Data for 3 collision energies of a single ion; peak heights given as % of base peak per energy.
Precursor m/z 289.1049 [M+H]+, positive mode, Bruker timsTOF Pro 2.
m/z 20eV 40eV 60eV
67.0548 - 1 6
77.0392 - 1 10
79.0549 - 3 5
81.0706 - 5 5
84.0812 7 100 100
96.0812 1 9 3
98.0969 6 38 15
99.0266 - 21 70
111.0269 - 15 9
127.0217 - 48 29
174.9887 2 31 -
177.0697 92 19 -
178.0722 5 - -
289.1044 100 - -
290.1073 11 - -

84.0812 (C5H10N+) becomes the base peak at high energy, while 289.1044 (C12H21N2O2S2+) holds that role at low energy.
fragments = 177.0697 C6H13N2O2S+, 174.9887 C6H7O2S2+, 111.0269 C6H7S+, 99.0266 C5H7S+, 98.0969 C6H12N+, 84.0812 C5H10N+
formula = C12H20N2O2S2
smiles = Cc1cc(S(=O)(=O)NCC2CCCCN2)sc1C
